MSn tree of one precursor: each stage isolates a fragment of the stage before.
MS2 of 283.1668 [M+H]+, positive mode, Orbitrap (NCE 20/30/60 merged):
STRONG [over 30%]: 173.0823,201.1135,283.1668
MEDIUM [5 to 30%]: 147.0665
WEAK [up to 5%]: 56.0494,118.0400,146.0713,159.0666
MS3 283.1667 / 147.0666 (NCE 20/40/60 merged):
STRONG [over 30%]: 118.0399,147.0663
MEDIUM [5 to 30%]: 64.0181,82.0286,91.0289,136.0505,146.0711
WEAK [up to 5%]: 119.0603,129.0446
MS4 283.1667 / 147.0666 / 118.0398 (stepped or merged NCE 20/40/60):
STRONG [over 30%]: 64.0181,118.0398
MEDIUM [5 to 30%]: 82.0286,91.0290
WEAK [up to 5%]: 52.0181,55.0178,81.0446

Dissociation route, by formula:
C15H19N6+, minus C8H12N2 gives C7H7N4+, minus CH3N gives C6H4N3+
Molecular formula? C15H18N6. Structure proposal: Cc1cnn(C2CCCN(c3ncnc4[nH]ccc34)C2)c1.
